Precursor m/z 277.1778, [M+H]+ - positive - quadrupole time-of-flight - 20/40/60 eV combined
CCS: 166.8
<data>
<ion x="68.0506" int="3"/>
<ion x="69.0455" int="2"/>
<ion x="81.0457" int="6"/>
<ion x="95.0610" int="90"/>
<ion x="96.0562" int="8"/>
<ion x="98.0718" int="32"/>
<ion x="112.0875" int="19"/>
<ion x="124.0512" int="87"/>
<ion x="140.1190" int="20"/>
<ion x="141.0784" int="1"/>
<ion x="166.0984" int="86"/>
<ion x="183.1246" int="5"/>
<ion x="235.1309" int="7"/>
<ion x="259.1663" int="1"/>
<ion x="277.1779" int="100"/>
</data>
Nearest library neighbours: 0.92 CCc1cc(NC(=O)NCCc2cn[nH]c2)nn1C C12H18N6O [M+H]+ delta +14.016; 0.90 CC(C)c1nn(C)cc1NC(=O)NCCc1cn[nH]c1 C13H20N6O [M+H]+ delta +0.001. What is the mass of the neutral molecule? 276.1699. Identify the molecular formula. C13H20N6O. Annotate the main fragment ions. 235.1309 C10H15N6O+, 166.0984 C8H12N3O+, 140.1190 C7H14N3+, 124.0512 C5H6N3O+, 112.0875 C5H10N3+, 98.0718 C4H8N3+, 96.0562 C4H6N3+, 95.0610 C5H7N2+. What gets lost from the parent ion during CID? C3H6 (propene) to 235.1309. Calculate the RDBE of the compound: 7. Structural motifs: urea, pyrazole. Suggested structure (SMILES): Cc1cc(NC(=O)NCCc2cn[nH]c2)nn1C(C)C.
